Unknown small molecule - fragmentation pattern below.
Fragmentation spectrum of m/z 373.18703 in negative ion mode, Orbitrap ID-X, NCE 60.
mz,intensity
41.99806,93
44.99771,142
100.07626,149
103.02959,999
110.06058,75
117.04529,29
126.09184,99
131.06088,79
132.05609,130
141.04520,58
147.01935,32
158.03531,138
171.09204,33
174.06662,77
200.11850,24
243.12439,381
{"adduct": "[M+HCOO]-", "neutral_mass": "328.1899", "precursor_ion": "C19H25N4O4-", "fragments": "243.12439 C13H15N4O-; 103.02959 C6H3N2-; 100.07626 C5H10NO-", "diagnostic_ions": "41.99806 = cyanate", "formula": "C18H24N4O2", "rdbe": "9", "groups": "amide, nitrile, pyridine, piperidine", "smiles": "CCC(C)C(=O)N1CCCC(C(=O)NCc2ccnc(C#N)c2)C1"}
